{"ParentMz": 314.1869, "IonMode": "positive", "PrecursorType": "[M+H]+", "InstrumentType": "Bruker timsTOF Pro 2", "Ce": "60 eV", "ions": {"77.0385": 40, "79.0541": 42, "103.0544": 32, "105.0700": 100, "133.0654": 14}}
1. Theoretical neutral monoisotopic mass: 313.1790
2. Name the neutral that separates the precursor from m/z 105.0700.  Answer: C10H15N3O2
3. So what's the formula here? C18H23N3O2
4. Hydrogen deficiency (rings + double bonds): 9
5. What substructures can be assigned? amide; benzene ring
6. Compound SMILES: Cc1cc(C)cc(C(=O)NC(c2nc(C3CC3)no2)C(C)C)c1
